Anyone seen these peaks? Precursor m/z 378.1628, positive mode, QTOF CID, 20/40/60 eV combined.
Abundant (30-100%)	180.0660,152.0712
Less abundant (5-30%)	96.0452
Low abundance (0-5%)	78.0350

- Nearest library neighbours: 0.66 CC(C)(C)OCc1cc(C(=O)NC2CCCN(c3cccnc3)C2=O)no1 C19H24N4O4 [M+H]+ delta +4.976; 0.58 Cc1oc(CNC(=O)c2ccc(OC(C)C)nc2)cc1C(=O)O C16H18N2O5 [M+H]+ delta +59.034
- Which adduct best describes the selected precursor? [M+H]+
- Formula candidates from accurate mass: C19H21F2N3O3 (+1.1 ppm), C15H20FN9S (+2.3 ppm), C13H24ClN7O4 (-6.1 ppm), C21H28ClNOS (-6.6 ppm), C15H17F2N9O (+8.2 ppm); 92 CHNOPSFCl formulas within 10 ppm
- Proposed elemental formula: C19H21F2N3O3
- Annotated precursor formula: C19H22F2N3O3+
- Deduced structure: CC(O)(Cn1ccccc1=O)C(=O)N1CCN(c2c(F)cccc2F)CC1
